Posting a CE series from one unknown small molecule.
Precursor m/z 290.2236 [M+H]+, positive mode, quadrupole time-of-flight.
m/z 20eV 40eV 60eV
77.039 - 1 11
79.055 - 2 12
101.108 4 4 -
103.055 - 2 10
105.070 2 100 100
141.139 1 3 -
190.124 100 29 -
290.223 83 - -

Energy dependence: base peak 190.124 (C12H16NO+) at low CE -> 105.070 (C8H9+) at high CE.
Main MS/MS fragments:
190.124 C12H16NO+; 105.070 C8H9+; 103.055 C8H7+; 79.055 C6H7+; 77.039 C6H5+
Elemental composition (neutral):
C17H27N3O
Annotated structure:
Cc1ccc(CC(=O)NCC(C)N2CCN(C)CC2)cc1
